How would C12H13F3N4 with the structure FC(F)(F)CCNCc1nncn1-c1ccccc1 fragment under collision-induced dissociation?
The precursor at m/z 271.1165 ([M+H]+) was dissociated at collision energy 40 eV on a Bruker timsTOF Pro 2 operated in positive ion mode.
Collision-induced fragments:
77.0396;53 <C6H5+>|91.0550;40|104.0501;40|119.0611;25|126.0533;141 <C4H7F3N+>|146.0720;999 <C8H8N3+>
CCS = 155.8
